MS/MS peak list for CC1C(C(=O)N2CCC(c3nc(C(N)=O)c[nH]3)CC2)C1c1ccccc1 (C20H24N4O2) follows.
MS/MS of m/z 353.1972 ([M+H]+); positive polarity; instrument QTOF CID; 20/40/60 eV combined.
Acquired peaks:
tall: 131.086 [C10H11+] 141.071 [C11H9+] 144.058 [C8H6N3+] 159.082 [C11H11O+] 178.098 [C9H12N3O+] 195.125 [C9H15N4O+] 336.171 [C20H22N3O2+] 353.198 [C20H25N4O2+]
medium: 91.055 [C7H7+] 115.055 [C9H7+] 116.062 [C9H8+]
